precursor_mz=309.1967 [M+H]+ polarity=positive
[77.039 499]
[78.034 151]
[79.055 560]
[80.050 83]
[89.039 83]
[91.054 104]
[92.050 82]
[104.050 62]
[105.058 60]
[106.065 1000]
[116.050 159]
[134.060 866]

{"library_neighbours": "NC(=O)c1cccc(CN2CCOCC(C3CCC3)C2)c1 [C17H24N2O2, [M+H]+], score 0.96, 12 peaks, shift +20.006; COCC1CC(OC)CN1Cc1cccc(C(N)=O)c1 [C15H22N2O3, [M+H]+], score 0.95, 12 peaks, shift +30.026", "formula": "C20H24N2O", "smiles": "Cc1ccccc1C1CCN(Cc2cccc(C(N)=O)c2)CC1", "instrument": "Bruker timsTOF Pro 2", "collision_energy": "60 eV", "ccs": "184.3"}
